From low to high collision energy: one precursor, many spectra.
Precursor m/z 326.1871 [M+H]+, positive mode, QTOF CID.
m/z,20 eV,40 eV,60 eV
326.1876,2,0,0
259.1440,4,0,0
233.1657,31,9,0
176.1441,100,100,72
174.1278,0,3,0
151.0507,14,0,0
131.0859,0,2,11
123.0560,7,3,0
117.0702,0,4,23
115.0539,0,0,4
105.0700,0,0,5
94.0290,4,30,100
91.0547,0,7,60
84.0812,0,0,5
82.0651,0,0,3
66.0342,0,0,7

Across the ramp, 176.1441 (C12H18N+) is the base peak at the low end and 94.0290 (C5H4NO+) at the high end.
{"fragments": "233.1657 C14H21N2O+, 176.1441 C12H18N+, 151.0507 C7H7N2O2+, 131.0859 C10H11+, 117.0702 C9H9+, 94.0290 C5H4NO+, 91.0547 C7H7+", "formula": "C19H23N3O2", "name": "N-[2-(4-benzylpiperidin-1-yl)-2-oxoethyl]-1H-pyrrole-2-carboxamide", "smiles": "O=C(NCC(=O)N1CCC(Cc2ccccc2)CC1)c1ccc[nH]1"}
